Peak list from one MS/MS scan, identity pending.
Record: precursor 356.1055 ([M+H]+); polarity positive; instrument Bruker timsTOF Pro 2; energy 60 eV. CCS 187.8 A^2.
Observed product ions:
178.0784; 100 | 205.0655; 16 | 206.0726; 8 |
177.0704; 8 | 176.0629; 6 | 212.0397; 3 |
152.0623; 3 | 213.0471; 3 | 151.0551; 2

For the [M+H]+ case the neutral comes to 356.1055 - 1.0073 = 355.0982 Da.
Of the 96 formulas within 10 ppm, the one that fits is C20H18ClNO3 (+2.0 ppm, RDBE 12).
Fragment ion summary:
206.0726 C12H13ClN+, loss of C8H6O3
205.0655 C15H9O+, loss of C5H10ClNO2
178.0784 C14H10+, loss of C6H9ClNO3
177.0704 C14H9+, loss of C6H10ClNO3
176.0629 C14H8+, loss of C6H11ClNO3
Note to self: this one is O=C(NCc1oc2ccc(Cl)cc2c1-c1ccccc1)C1CCOC1, C20H18ClNO3.
Alternative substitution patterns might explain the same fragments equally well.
